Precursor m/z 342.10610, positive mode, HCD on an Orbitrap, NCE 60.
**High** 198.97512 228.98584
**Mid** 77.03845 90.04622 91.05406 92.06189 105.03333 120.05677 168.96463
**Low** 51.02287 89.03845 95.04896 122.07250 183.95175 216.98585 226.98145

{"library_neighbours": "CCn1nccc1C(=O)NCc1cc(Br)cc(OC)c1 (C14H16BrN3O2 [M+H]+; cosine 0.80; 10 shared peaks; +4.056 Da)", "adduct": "[M+H]+", "formula": "C16H24BrNO2", "fragments": "228.98584 C9H10BrO2+, 198.97512 C8H8BrO+, 168.96463 C7H6Br+, 120.05677 C8H8O+, 105.03333 C7H5O+, 92.06189 C7H8+, 91.05406 C7H7+, 90.04622 C7H6+", "diagnostic_ions": "91.05406 = benzyl/tropylium; 77.03845 = phenyl", "smiles": "COc1cc(OC)c(CNC2CCCCCC2)cc1Br"}
